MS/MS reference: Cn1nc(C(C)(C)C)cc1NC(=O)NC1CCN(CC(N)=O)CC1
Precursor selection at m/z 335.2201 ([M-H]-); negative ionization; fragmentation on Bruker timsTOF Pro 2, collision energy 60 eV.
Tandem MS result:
large (>30%): 137.096
medium (5-30%): 122.073 [C6H8N3-] / 150.104 [C8H12N3-] / 152.120 [C8H14N3-]
